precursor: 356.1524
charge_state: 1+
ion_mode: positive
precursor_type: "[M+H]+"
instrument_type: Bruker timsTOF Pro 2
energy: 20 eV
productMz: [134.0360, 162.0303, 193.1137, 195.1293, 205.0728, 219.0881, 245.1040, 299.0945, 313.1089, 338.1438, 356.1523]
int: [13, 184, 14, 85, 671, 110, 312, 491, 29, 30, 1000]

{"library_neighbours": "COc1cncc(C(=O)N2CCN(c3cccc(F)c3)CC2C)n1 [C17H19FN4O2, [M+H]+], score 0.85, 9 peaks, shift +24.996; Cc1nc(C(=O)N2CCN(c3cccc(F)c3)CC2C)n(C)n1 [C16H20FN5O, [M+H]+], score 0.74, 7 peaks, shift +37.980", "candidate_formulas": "C20H22ClN3O (0.0 ppm), C18H18FN5O2 (+1.9 ppm), C18H21N5OS (-4.4 ppm), C13H16F3N9 (-8.3 ppm); 58 CHNOPSFCl formulas within 10 ppm", "formula": "C18H18FN5O2", "smiles": "CC1CN(C(=O)c2ccc3[nH]c(=O)[nH]c3n2)CCN1c1ccccc1F"}
